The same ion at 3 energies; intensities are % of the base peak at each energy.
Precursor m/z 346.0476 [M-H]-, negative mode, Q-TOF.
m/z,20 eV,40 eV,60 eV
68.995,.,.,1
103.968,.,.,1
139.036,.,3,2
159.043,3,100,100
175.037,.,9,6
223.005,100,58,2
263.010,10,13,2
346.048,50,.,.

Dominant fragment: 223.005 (C8H6F3O2S-) at low energy, 159.043 (C8H6F3-) at high energy.
Which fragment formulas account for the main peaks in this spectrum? 223.005 C8H6F3O2S-, 159.043 C8H6F3-. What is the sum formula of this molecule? C13H12F3N3O3S. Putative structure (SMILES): O=S(=O)(Nc1noc(C2CC2)n1)c1ccc(CC(F)(F)F)cc1.
